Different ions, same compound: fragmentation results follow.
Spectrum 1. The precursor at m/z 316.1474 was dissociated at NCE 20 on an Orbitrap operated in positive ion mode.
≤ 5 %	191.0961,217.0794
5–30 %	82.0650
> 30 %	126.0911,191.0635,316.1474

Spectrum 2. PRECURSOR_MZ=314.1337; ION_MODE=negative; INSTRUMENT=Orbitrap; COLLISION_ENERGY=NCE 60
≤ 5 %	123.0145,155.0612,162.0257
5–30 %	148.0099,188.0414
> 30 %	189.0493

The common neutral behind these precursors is 315.1401 from 316.1474 as [M+H]+, 315.1410 from 314.1337 as [M-H]-.
{"formula": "C17H21N3OS", "fragments": "from the [M-H]- precursor, 189.0493 C10H9N2S-, 188.0414 C10H8N2S-, 162.0257 C8H6N2S-, 148.0099 C7H4N2S-", "smiles": "O=C(CCC1CCNC1)Nc1ccc2nc(C3CC3)sc2c1"}
